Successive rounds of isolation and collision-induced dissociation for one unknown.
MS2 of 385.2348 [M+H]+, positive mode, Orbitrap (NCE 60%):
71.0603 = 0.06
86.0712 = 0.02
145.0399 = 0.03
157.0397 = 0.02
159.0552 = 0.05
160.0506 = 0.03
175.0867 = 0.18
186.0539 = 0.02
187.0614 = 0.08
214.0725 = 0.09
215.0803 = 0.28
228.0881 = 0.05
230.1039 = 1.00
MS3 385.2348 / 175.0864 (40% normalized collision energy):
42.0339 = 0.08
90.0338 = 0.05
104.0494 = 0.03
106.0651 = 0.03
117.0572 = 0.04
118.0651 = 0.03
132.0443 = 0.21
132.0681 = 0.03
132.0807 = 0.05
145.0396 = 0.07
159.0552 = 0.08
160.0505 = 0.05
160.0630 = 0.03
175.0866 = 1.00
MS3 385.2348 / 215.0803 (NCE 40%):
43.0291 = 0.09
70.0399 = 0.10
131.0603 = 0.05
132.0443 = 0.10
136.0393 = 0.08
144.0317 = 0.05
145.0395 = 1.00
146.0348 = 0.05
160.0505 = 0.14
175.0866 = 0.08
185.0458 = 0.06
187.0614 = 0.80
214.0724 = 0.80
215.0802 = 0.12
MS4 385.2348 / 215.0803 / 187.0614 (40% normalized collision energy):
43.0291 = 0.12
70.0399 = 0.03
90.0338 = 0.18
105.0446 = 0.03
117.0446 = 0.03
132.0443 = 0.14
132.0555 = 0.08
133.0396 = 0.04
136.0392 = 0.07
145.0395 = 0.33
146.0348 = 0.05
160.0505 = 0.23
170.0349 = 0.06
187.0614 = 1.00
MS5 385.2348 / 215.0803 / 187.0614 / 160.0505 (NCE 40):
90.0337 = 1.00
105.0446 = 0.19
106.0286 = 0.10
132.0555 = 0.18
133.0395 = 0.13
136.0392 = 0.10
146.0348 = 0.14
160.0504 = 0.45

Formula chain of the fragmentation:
C20H29N6O2+, minus C10H18N4O gives C10H11N2O+
What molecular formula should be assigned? C20H28N6O2. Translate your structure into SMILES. c1ccc(NC(=O)N2CCC(C3CCOCC3)C2)cc1-n1cnc(N(C)C)n1.
